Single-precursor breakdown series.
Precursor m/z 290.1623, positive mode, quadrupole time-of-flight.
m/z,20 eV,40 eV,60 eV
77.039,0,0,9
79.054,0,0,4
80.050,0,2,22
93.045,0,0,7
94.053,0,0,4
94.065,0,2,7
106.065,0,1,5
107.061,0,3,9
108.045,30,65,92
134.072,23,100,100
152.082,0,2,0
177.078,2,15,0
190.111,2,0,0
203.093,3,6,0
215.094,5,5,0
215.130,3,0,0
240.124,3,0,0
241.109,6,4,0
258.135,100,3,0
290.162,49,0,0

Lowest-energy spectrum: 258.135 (C13H16N5O+) on top. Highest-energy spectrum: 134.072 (C7H8N3+) on top.
ADDUCT: [M+H]+
FRAGMENTS: 258.135 C13H16N5O+; 177.078 C8H9N4O+; 134.072 C7H8N3+; 108.045 C6H6NO+; 80.050 C5H6N+
FORMULA: C14H19N5O2
SMILES: Cn1ccc(C(=O)NC2CCc3nc(COC)nn3C2)c1
